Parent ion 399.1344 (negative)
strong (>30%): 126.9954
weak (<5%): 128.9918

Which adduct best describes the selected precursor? [M+HCOO]-. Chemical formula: C17H23ClN2O4. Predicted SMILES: CNC(=O)CC1(O)CCCN(C(=O)CCOc2ccccc2Cl)C1. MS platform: Bruker timsTOF Pro 2. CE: 60 eV. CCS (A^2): 189.6.
